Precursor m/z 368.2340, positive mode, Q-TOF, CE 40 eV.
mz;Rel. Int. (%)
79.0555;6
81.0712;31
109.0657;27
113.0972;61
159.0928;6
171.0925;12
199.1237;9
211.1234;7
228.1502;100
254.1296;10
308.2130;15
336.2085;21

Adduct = [M+H]+
Neutral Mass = 367.2260
Formula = C22H29N3O2
Groups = amide, methoxy, benzene ring, piperidine, imidazole
Smiles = COC1(C(=O)N2CCCC(c3nc(-c4ccccc4)c[nH]3)C2)CCCCC1
